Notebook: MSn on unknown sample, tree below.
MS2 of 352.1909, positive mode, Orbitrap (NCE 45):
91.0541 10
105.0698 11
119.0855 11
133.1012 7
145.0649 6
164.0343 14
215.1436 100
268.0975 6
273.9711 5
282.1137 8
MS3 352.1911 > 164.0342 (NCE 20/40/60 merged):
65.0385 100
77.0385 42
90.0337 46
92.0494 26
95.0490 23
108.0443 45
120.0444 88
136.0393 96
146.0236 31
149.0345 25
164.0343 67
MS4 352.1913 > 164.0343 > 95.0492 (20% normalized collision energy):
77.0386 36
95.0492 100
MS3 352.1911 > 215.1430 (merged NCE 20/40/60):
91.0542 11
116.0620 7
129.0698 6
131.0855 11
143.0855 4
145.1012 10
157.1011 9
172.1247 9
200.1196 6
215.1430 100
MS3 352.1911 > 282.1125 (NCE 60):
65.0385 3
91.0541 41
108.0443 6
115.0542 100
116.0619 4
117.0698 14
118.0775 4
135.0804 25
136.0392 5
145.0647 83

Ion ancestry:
C22H26NO3+ -(C14H20)-> C8H6NO3+
C22H26NO3+ -(C7H7NO2)-> C15H19O+
C22H26NO3+ -(C5H10)-> C17H16NO3+
{"adduct": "[M+H]+", "formula": "C22H25NO3", "smiles": "CC1(C)CCC(C)(C)c2cc(C(=O)Nc3ccc(C(=O)O)cc3)ccc21"}
